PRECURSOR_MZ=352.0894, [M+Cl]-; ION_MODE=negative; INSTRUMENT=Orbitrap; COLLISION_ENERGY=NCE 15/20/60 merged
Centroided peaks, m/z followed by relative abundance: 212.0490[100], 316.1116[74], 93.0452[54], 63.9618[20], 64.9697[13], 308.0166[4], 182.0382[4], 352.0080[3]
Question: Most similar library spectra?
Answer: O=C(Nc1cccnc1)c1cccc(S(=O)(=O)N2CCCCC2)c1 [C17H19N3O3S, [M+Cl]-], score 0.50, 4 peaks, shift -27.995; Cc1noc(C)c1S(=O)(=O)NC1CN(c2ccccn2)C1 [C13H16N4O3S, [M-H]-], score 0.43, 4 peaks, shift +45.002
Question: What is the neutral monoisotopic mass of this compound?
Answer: 317.1198
Question: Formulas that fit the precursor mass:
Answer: C16H19N3O2S (+0.6 ppm), C8H23N5O4S2 (+2.7 ppm), C11H14F3N7O (-3.8 ppm), C10H22Cl2FN5O (+4.6 ppm); 23 CHNOPSFCl formulas within 5 ppm
Question: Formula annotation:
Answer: C16H19N3O2S
Question: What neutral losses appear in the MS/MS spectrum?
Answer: ClH (hydrogen chloride) to 316.1116
Question: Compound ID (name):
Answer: 2-phenyl-N-[1-(pyridin-2-yl)azetidin-3-yl]ethane-1-sulfonamide
Question: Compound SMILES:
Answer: O=S(=O)(CCc1ccccc1)NC1CN(c2ccccn2)C1
